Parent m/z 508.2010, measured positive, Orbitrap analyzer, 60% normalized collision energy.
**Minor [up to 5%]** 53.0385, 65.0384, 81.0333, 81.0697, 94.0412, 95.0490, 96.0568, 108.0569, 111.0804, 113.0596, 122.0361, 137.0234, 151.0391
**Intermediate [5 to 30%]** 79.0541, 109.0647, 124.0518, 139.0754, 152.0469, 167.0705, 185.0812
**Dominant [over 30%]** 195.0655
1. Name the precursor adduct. [M+H]+
2. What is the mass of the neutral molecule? 507.1940
3. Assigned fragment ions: 195.0655 C10H11O4+, 152.0469 C8H8O3+, 139.0754 C8H11O2+, 124.0518 C7H8O2+, 79.0541 C6H7+
4. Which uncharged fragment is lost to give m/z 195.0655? C16H19N5S
5. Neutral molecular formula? C26H29N5O4S
6. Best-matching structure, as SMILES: COc1cc(C(=O)Nc2ccccc2-c2cn3c(CN4CCNCC4)csc3n2)cc(OC)c1OC
